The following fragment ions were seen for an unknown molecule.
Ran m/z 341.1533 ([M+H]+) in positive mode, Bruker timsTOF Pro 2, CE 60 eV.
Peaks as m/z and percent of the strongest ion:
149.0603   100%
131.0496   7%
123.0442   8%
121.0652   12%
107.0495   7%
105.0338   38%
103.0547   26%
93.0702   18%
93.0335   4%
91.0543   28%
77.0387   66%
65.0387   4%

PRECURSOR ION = C16H25N2O4S+
FRAGMENTS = 149.0603 C9H9O2+, 105.0338 C7H5O+, 103.0547 C8H7+, 91.0543 C7H7+, 77.0387 C6H5+
DIAGNOSTIC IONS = 91.0543 = benzyl/tropylium, 77.0387 = phenyl
FORMULA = C16H24N2O4S
RDBE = 6
SMILES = CS(=O)(=O)NCC1CCCN(Cc2cccc3c2OCCO3)C1
